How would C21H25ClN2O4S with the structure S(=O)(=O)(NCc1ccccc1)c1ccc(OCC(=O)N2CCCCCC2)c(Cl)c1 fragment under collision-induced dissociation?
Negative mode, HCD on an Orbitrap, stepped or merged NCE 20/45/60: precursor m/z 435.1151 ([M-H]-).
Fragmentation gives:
(435.115, 61);(295.007, 7);(231.045, 12);(230.037, 6);(189.949, 7);(168.012, 51);(141.982, 15);(126.995, 24);(125.987, 6);(64.970, 100);(63.962, 6);(44.998, 3)
